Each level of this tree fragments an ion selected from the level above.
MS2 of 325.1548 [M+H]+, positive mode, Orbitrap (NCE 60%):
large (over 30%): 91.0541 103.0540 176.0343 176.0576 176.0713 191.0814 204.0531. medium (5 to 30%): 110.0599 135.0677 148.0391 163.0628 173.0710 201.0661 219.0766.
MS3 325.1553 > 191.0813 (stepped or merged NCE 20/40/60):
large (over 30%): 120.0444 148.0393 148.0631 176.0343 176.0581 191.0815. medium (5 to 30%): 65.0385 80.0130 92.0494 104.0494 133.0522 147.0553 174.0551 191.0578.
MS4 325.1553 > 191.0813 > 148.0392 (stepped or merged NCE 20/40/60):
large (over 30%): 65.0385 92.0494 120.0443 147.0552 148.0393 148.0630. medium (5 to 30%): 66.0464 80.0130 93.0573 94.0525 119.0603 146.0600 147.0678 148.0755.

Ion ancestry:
C19H21N2O3+ -(C9H10O)-> C10H11N2O2+ -(C2H5N)-> C8H6NO2+
1. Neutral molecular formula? C19H20N2O3
2. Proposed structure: COc1ccc2c(c1OC)C(C)=NC(Cc1ccccc1)C(=O)N2
